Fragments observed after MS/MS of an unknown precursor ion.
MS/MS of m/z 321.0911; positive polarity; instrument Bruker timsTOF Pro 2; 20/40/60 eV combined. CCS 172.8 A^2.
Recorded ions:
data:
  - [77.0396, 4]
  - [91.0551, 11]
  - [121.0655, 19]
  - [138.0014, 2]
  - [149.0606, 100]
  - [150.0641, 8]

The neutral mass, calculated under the [M+H]+ assumption, is 321.0911 - 1.0073 = 320.0838 Da.
Formula: C15H16N2O4S, +2.3 ppm, RDBE 9 (one of 81 candidates at 10 ppm).
With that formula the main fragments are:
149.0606 C9H9O2+, loss of C6H8N2O2S
121.0655 C8H9O+, loss of C7H8N2O3S
91.0551 C7H7+, loss of C8H10N2O4S
77.0396 C6H5+, loss of C9H12N2O4S; phenyl
Possible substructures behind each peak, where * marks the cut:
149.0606 *C(=O)c1ccc(OC)cc1C
121.0655 *c1ccc(OC)cc1C
91.0551 *c1ccc(*)c(C)c1
The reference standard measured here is 2-{2-[(4-methoxy-2-methylphenyl)formamido]ethyl}-1,3-thiazole-4-carboxylic acid, C15H16N2O4S, COc1ccc(C(=O)NCCc2nc(C(=O)O)cs2)c(C)c1.
